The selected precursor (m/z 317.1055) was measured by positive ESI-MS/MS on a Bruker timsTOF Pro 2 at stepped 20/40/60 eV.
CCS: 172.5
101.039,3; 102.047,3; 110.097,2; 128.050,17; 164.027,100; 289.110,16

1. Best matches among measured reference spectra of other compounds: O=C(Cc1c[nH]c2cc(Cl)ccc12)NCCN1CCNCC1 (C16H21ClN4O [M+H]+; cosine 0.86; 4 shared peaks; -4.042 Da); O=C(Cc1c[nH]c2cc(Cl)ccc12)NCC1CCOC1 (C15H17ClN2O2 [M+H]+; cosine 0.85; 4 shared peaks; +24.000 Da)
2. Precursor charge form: [M+H-NH3]+
3. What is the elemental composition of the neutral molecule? C17H20ClN3O2
4. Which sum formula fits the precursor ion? C17H18ClN2O2+
5. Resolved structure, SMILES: C1CCC(NC(=O)Cn2ccc3ccc(Cl)cc32)(C(N)=O)CC1
